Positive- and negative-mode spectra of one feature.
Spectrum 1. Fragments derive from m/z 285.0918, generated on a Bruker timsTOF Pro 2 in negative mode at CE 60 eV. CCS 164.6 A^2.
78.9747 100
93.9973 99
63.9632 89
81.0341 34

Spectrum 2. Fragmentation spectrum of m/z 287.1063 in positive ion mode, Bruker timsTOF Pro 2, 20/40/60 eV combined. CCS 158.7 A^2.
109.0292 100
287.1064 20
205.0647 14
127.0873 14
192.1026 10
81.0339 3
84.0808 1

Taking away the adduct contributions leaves 286.0991 from 285.0918 as [M-H]-, 286.0990 from 287.1063 as [M+H]+.
FORMULA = C12H18N2O4S
FRAGMENTS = from the [M-H]- precursor, 93.9973 CH4NO2S-; 81.0341 C5H5O-; 78.9747 HNO2S-; 63.9632 O2S-
SMILES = Cc1ccoc1C(=O)N1CCCC(NS(C)(=O)=O)C1
